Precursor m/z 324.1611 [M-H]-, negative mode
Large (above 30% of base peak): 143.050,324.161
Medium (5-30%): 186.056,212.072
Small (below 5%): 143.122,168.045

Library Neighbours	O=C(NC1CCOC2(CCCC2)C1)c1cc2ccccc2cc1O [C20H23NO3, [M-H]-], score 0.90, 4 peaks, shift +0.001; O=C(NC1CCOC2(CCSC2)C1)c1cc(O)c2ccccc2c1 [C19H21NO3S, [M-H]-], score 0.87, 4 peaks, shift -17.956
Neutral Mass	325.1678
Formula	C20H23NO3
Fragments	212.072 C13H10NO2-; 186.056 C11H8NO2-; 168.045 C11H6NO-; 143.050 C10H7O-
Smiles	c1cc(C(=O)NC2CCOC3(CCCC3)C2)c(O)c2ccccc12
Name	1-hydroxy-N-{6-oxaspiro[4.5]decan-9-yl}naphthalene-2-carboxamide
Instrument	Bruker timsTOF Pro 2
Collision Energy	40 eV
Ccs	184.7
